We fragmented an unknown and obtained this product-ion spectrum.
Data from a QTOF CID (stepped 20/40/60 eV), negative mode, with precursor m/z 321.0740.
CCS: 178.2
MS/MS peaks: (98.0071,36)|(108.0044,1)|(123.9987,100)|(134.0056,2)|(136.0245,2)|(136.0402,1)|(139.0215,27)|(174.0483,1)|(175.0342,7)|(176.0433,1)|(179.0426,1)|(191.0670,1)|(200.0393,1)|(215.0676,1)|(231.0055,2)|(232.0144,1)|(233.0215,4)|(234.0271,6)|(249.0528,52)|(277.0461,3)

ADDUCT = [M-H]-
FORMULA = C15H18N2O2S2
SMILES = CSc1ccc(OC(C)C(=O)NCc2cnc(C)s2)cc1
